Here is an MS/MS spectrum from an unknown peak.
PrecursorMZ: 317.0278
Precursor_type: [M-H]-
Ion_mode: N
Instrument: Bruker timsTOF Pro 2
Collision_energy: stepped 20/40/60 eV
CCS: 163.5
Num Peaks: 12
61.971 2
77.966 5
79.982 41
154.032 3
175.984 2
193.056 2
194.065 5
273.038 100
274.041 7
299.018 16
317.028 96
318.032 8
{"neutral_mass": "318.0344", "precursor_ion": "C11H13N2O5S2-", "fragments": "299.018 C11H11N2O4S2-, 273.038 C10H13N2O3S2-, 194.065 C10H12NOS-, 79.982 H2NO2S-, 77.966 NO2S-", "neutral_losses": "H2O (water) to 299.018, CO2 (carbon dioxide) to 273.038", "formula": "C11H14N2O5S2", "rdbe": "6", "groups": "carboxylic acid, amide, sulfonamide, pyrrolidine, thiophene", "smiles": "Cc1sc(C(=O)N2CCCC2C(=O)O)cc1S(N)(=O)=O"}
